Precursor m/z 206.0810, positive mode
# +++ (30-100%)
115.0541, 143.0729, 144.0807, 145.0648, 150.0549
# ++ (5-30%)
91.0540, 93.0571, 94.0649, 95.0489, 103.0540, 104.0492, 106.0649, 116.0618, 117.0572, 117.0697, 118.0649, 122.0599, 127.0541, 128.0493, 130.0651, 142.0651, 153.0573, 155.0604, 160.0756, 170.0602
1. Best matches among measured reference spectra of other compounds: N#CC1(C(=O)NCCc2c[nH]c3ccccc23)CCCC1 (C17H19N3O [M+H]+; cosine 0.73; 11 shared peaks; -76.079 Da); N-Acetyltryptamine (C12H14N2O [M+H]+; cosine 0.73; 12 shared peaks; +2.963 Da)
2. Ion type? [M+H]+
3. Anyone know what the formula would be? C11H11NO3
4. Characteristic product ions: 91.0540 = benzyl/tropylium
5. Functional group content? carboxylic acid, lactam, benzene ring
6. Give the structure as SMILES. O=C1CCCc2cc(C(=O)O)ccc2N1
7. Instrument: Orbitrap ID-X
8. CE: NCE 60%
